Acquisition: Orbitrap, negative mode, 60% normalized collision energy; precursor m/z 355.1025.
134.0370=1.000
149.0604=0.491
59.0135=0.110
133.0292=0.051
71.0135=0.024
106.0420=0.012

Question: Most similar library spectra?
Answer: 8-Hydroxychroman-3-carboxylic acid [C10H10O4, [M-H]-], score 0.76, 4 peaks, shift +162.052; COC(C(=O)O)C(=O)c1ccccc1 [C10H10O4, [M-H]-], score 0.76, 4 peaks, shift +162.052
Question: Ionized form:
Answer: [M-H]-
Question: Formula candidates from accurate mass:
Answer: C16H19F2N2O3P (-1.0 ppm), C18H17FN4OS (-2.6 ppm), C16H20O9 (-2.7 ppm), C18H23ClFO2P (-2.9 ppm); 54 CHNOPSFCl formulas within 5 ppm
Question: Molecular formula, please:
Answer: C16H20O9
Question: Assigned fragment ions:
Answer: 149.0604 C9H9O2-, 134.0370 C8H6O2-, 133.0292 C8H5O2-, 59.0135 C2H3O2-
Question: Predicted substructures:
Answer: carboxylic acid, alcohol, methoxy, glycoside, benzene ring
Question: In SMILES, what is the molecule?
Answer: COc1ccc(C=CC(=O)O)c(OC2OC(CO)C(O)C(O)C2O)c1
Question: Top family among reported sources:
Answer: Asteraceae
